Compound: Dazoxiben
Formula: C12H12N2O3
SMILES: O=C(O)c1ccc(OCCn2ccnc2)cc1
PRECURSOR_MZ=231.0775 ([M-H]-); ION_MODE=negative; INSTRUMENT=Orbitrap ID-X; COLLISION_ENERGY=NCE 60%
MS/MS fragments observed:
mass/charge|norm. int.
67.0296|0.73
92.0262|1.00
93.0341|0.25
95.0133|0.18
108.0211|0.21
